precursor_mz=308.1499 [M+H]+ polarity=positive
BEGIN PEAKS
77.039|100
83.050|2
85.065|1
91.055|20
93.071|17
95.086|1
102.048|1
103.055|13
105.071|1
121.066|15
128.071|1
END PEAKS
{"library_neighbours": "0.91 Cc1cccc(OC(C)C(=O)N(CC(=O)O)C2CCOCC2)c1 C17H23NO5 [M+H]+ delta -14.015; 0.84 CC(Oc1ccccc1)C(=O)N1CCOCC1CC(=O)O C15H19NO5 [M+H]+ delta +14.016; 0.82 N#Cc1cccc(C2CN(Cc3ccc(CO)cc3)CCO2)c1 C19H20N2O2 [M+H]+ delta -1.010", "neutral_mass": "307.1420", "formula": "C16H21NO5", "smiles": "CC(Oc1ccccc1)C(=O)N(CC(=O)O)C1CCOCC1", "instrument": "Bruker timsTOF Pro 2", "collision_energy": "60 eV"}
